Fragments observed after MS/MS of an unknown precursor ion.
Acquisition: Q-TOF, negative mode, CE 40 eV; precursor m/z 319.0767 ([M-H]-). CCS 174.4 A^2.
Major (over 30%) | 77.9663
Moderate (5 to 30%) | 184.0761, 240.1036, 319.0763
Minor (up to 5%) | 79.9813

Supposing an [M-H]- ion, M works out to 319.0767 + 1.0073 = 320.0840 Da.
Mass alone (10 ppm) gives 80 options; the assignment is C15H16N2O4S, error +2.8 ppm, RDBE 9.
Fragment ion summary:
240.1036 C15H14NO2-, loss of HNO2S
184.0761 C12H10NO-, loss of C3H5NO3S
77.9663 NO2S-, loss of C15H15NO2
Substructures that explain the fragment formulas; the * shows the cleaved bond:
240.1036 *c1ccc(C(=O)N2CCCC2c2ccccc2)o1
77.9663 *S(N)(=O)=O
Our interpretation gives 5-(2-phenylpyrrolidine-1-carbonyl)furan-2-sulfonamide (C15H16N2O4S): N1(C(=O)c2ccc(S(N)(=O)=O)o2)CCCC1c1ccccc1
